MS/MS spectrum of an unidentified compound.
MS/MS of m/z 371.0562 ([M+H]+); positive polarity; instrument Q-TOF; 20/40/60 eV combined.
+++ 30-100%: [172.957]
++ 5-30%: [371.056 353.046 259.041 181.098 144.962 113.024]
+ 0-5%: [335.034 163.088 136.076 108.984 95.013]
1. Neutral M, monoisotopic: 370.0487
2. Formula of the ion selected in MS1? C16H17Cl2N2O4+
3. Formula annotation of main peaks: 353.046 C16H15Cl2N2O3+, 259.041 C11H13Cl2N2O+, 181.098 C9H13N2O2+, 172.957 C7H3Cl2O+, 144.962 C6H3Cl2+, 113.024 C5H5O3+, 108.984 C6H2Cl+, 95.013 C5H3O2+
4. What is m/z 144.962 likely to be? C6H3Cl2+
5. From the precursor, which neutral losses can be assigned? H2O (water) to 353.046
6. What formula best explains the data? C16H16Cl2N2O4
7. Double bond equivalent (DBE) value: 9
8. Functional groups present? carboxylic acid; amide; benzene ring; piperazine; aryl chloride
9. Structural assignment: O=C(c1cccc(Cl)c1Cl)N1CCN(C(=O)C2(C(=O)O)CC2)CC1
